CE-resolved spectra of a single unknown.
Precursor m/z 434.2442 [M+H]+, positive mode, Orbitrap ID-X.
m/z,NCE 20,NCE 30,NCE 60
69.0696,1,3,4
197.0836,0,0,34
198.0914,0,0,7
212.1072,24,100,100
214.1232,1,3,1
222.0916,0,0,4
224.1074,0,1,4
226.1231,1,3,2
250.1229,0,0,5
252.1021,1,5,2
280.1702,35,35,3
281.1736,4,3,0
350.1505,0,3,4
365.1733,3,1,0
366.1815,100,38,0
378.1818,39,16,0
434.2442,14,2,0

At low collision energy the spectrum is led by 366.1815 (C21H24N3O3+); at high energy, 212.1072 (C14H14NO+) takes over.
FRAGMENTS: 378.1818 C22H24N3O3+; 366.1815 C21H24N3O3+; 280.1702 C19H22NO+; 212.1072 C14H14NO+; 197.0836 C13H11NO+
FORMULA: C26H31N3O3
SMILES: C=CC(C)(C)c1[nH]c2cc3c(cc2c1CC1NC(=O)C2CCCN2C1=O)C=CC(C)(C)O3
NAME: Asperversiamide F
